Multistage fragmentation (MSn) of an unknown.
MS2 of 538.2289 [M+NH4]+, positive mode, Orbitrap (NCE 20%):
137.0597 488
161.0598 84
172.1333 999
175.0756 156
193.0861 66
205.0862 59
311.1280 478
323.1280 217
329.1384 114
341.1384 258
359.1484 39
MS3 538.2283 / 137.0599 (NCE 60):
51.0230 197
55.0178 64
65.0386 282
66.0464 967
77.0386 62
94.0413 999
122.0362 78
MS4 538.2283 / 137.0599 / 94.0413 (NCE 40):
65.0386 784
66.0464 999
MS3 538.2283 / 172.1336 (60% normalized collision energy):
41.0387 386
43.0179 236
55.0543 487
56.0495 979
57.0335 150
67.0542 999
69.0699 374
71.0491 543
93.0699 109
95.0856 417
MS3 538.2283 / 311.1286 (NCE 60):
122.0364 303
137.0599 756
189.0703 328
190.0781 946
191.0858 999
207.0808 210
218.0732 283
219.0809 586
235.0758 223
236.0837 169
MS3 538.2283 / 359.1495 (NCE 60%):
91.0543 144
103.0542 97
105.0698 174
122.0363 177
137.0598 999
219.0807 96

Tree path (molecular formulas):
C26H36NO11+, minus C18H27NO9 gives C8H9O2+, minus C2H3O gives C6H6O+
C26H36NO11+, minus C7H17NO7 gives C19H19O4+
C26H36NO11+, minus C6H13NO5 gives C20H23O6+
1. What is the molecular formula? C26H32O11
2. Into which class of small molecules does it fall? 2-arylbenzofuran flavonoids
3. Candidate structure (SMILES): c1c(C=CCO)cc2c(c1OC)OC(c1ccc(OC3OC(CO)C(O)C(O)C3O)c(OC)c1)C2CO
4. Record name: Dehydrodiconiferyl alcohol 4-O-beta-D-glucopyranoside
